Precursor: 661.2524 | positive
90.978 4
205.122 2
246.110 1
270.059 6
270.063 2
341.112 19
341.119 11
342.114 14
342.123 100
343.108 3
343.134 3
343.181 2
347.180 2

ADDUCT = [2M+Na]+
NEUTRAL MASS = 319.1321
FORMULA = C19H17N3O2
PRECURSOR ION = C38H34N6NaO4+
GROUPS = nitrile, benzene ring
SMILES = N#Cc1nc(-c2cccc3ccccc23)oc1NCC1CCCO1
INSTRUMENT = Bruker timsTOF Pro 2
COLLISION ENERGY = 40 eV
CCS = 251.1
